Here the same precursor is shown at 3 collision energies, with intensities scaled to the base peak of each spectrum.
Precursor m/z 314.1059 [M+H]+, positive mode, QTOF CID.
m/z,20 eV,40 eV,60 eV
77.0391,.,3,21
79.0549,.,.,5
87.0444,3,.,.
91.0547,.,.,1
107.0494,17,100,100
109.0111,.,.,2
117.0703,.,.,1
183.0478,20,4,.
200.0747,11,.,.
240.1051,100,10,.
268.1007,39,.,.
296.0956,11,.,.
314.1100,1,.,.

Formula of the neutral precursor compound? C14H19NO5S
In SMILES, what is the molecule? CCS(=O)(=O)c1ccc(CNC(=O)C(C)(C)C(=O)O)cc1
